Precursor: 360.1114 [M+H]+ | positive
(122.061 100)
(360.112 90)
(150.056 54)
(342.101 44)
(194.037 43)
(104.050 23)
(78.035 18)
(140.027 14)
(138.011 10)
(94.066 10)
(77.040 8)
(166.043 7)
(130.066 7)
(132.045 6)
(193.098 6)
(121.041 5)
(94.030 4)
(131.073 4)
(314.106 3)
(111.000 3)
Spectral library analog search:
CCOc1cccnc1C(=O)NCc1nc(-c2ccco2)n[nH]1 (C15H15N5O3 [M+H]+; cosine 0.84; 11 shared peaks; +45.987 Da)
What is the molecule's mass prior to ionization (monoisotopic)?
359.1037
Molecular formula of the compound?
C18H18ClN3O3
Deduce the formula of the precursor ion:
C18H19ClN3O3+
Functional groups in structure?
amide, lactam, benzene ring, pyridine, aryl chloride
Best-matching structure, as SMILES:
CCOc1cccnc1C(=O)NC1CCN(c2ccccc2Cl)C1=O
Instrument:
Bruker timsTOF Pro 2
Energy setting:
20/40/60 eV combined
Collision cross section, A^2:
183.9
